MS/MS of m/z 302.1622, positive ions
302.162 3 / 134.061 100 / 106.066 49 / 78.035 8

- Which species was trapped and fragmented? [M+H]+
- What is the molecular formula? C15H19N5O2
- Major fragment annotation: 134.061 C8H8NO+, 106.066 C7H8N+, 78.035 C5H4N+
- Structure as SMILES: O=C(CCc1ccccn1)N1CCC(c2nc(=O)[nH][nH]2)CC1
- Which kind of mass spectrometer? Bruker timsTOF Pro 2
- CE: stepped 20/40/60 eV
- Collision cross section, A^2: 164.3
